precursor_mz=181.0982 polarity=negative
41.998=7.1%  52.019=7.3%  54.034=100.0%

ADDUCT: [M-H]-
CANDIDATE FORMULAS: C9H14N2O2 (-0.3 ppm), C4H15ClN6 (+4.4 ppm)
FORMULA: C9H14N2O2
PRECURSOR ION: C9H13N2O2-
SMILES: c1(C(=O)O)cc(C(C)(C)C)nn1C
INSTRUMENT: Orbitrap ID-X
COLLISION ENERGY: NCE 60
